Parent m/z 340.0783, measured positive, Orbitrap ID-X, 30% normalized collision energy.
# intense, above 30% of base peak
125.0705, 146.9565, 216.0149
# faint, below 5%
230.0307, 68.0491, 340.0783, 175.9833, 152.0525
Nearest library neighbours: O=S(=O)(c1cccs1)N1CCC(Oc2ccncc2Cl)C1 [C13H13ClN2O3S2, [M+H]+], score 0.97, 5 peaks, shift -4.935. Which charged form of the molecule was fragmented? [M+H]+. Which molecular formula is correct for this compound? C14H17N3O3S2. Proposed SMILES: Cc1cc(C)nc(OC2CCN(S(=O)(=O)c3cccs3)C2)n1.
